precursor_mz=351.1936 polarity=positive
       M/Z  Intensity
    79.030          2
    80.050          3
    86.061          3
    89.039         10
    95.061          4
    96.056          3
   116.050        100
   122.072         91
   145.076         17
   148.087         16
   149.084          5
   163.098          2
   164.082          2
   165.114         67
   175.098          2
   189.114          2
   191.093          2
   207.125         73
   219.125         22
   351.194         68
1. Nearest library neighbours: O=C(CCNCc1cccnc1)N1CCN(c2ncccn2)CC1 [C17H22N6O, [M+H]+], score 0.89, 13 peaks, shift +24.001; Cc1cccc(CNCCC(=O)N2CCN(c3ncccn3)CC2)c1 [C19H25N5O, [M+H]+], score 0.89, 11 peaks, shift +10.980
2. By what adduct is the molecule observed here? [M+H]+
3. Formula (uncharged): C19H22N6O
4. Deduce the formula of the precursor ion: C19H23N6O+
5. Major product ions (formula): 207.125 C10H15N4O+, 122.072 C6H8N3+, 116.050 C8H6N+
6. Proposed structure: N#Cc1ccc(CNCCC(=O)N2CCN(c3ncccn3)CC2)cc1
7. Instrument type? Bruker timsTOF Pro 2
8. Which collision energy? 20/40/60 eV combined
9. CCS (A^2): 197.3
